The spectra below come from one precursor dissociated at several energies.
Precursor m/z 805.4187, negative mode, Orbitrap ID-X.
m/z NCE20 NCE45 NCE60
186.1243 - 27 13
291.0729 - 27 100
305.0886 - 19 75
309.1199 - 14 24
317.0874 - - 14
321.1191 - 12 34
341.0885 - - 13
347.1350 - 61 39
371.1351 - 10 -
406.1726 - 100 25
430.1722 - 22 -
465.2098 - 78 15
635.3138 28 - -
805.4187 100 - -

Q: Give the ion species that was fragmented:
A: [M-H]-
Q: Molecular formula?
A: C42H56F2N8O6
Q: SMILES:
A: CCC(NC(=O)C(C)NC)C(=O)N1CC(O)CC1Cc1c(-c2[nH]c3cc(F)ccc3c2CC2CC(O)CN2C(=O)C(CC)NC(=O)C(C)NC)[nH]c2cc(F)ccc12
Q: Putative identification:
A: Birinapant
